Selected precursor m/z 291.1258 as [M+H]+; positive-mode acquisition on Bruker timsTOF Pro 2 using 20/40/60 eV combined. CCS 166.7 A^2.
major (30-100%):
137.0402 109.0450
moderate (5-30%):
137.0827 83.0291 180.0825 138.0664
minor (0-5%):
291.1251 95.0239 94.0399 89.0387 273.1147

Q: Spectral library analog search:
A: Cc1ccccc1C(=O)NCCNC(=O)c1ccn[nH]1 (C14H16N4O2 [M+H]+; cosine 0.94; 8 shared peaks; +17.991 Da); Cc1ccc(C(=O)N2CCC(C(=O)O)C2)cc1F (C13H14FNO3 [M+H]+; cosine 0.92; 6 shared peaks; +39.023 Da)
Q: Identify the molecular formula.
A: C14H15FN4O2
Q: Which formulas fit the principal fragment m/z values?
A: 180.0825 C10H11FNO+; 138.0664 C6H8N3O+; 137.0827 C6H9N4+; 137.0402 C8H6FO+; 109.0450 C7H6F+
Q: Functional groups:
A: amide, benzene ring, pyrazole, aryl fluoride
Q: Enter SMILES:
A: Cc1cc(F)ccc1C(=O)NCCNC(=O)c1ccn[nH]1
